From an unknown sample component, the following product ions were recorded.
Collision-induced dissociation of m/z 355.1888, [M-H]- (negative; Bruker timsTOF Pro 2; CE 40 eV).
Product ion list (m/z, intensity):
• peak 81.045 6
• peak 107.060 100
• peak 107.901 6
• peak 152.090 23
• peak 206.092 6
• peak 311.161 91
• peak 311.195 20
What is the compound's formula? C18H24N6O2. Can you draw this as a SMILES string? CC1Cc2c(C(=O)NCc3nnc(C4CC4)n3C3CC3)n[nH]c2C(C)O1.
